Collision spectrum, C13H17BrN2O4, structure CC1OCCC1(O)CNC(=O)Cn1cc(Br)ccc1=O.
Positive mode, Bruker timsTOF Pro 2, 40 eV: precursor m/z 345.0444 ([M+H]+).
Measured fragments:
Product m/z    intensity      Annotation
--------------------------------------------
78.0345        7              C5H4N+
97.0655        16             C6H9O+
155.9446       9              C5H3BrN+
157.9603       49             C5H5BrN+
185.9554       100            C6H5BrNO+
213.9506       42             C7H5BrNO2+
